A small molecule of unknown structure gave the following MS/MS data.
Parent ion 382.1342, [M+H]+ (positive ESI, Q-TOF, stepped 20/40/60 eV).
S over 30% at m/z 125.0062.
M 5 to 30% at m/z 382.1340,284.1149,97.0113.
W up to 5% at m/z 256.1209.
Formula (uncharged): C19H19N5O2S. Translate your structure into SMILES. Cc1csc(C(=O)N2CC3CCCC3(c3nc(-c4cnccn4)no3)C2)c1.
